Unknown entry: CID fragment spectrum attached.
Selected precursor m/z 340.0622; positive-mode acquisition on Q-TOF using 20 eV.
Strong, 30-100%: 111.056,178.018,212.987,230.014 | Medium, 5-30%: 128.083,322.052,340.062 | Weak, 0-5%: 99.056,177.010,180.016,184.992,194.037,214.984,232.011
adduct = [M+H]+
formula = C15H15Cl2N3O2
smiles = Cc1noc(CCNC(=O)C2CC2c2cccc(Cl)c2Cl)n1
